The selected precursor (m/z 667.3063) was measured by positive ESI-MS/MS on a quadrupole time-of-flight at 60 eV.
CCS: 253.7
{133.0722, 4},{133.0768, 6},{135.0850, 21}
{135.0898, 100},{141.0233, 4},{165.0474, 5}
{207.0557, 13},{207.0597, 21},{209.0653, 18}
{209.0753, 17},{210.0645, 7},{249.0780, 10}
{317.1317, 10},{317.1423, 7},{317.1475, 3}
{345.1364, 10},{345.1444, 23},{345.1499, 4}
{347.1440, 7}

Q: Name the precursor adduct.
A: [2M+Na]+
Q: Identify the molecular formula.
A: C14H22N6OS
Q: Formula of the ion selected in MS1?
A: C28H44N12NaO2S2+
Q: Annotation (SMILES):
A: CCN(CC(C)C#N)C(=O)CSc1nnnn1C1CCCC1
